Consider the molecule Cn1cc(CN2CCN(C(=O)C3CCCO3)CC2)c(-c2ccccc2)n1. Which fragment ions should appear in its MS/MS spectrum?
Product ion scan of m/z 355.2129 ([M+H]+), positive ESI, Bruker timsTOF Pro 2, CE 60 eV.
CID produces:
TALL [over 30%]: m/z 103.0546 115.0545 127.0546 130.0654 144.0812 171.0923 [C11H11N2+]
MEDIUM [5 to 30%]: m/z 77.0389 [C6H5+] 116.0497 117.0702 128.0497 [C9H6N+] 129.0581 140.0496 [C10H6N+] 142.0653 [C10H8N+] 143.0734 154.0654 [C11H8N+] 155.0628 156.0682 [C10H8N2+] 170.0839 [C11H10N2+]
SHORT [up to 5%]: m/z 153.0573 [C11H7N+] 169.0761 [C11H9N2+]
